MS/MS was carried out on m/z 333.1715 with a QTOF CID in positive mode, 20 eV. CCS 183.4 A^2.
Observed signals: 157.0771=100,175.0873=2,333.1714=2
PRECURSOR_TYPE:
[M+H]+
Neutral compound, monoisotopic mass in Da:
332.1637
Which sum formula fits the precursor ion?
C20H21N4O+
Fragmentation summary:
157.0771 C10H9N2+
Interpret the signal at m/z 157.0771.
C10H9N2+
What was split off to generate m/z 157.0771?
C10H12N2O
Neutral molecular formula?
C20H20N4O
rdbe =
13
Groups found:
amide; tertiary amine; benzene ring; pyrazole
Identify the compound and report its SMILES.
NC(=O)C1Cc2ccccc2CN1Cc1cnn(-c2ccccc2)c1
